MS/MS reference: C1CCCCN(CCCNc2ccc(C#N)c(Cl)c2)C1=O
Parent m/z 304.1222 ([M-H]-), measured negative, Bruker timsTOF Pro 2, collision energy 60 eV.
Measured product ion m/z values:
```text
80.0503 131 C5H6N-;
81.0329 33 C5H5O-;
82.0668 398 C5H8N-;
83.0505 55 C5H7O-;
112.0766 999 C6H10NO-;
115.0301 911 C7H3N2-;
142.0547 102;
150.0203 33;
151.0064 340 C7H4ClN2-
```
Ion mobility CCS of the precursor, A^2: 176.0
